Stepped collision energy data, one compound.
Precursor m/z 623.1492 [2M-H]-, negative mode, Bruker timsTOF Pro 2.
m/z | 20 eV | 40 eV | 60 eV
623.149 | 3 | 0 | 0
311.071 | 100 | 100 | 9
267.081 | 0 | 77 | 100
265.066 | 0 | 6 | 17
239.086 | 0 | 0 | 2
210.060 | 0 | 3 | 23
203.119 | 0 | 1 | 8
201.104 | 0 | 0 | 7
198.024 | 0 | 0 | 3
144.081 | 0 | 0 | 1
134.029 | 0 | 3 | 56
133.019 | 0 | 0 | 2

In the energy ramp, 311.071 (C13H15N2O5S-) starts as the base peak and 267.081 (C12H15N2O3S-) ends as it.
FRAGMENTS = 311.071 C13H15N2O5S-; 267.081 C12H15N2O3S-; 210.060 C10H12NO2S-; 134.029 C4H8NO2S-
FORMULA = C13H16N2O5S
SMILES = O=C(O)CNC(=O)c1cccc(S(=O)(=O)NCC2CC2)c1
NAME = 2-({3-[(cyclopropylmethyl)sulfamoyl]phenyl}formamido)acetic acid
